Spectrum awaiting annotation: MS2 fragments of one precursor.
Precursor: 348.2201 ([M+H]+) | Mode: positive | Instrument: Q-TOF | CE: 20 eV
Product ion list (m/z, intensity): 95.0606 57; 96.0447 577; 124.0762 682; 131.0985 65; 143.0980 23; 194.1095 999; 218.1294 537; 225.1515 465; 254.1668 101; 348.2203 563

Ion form [M+H]+; neutral M computed as 348.2201 - 1.0073 = 347.2128.
Candidates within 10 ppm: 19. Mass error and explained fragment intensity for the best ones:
C15H27F2N5O2 -1.3 ppm, 56%
C18H26FN5O +2.0 ppm, 100%
C16H31FN3O2P -2.8 ppm, 56%
C13H29N7O2S +7.1 ppm, 82%
C20H29NO4 +9.1 ppm, 67%
Alternative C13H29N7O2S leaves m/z 131.0985 unexplained; C18H26FN5O annotates it as C6H12FN2+.
Most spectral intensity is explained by C18H26FN5O; it sits at +2.0 ppm with RDBE 8.
Subformula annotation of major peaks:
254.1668 C13H21FN3O+, loss of C5H6N2
225.1515 C11H18FN4+, loss of C7H9NO
218.1294 C12H16N3O+, loss of C6H11FN2
194.1095 C10H13FN3+, loss of C8H14N2O
131.0985 C6H12FN2+, loss of C12H15N3O
124.0762 C7H10NO+, loss of C11H17FN4
96.0447 C5H6NO+, loss of C13H21FN4
95.0606 C5H7N2+, loss of C13H20FN3O
Possible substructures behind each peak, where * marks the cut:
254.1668 *N1CC(F)CC1CN(C)Cc1c(CC)noc1C
225.1515 *N(C)CC1CC(F)CN1Cc1cncnc1
194.1095 *CC1CC(F)CN1Cc1cncnc1
131.0985 *N(C)CC1CC(F)CN1*
The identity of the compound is C(c1c(CC)noc1C)N(C)CC1CC(F)CN1Cc1cncnc1, formula C18H26FN5O.
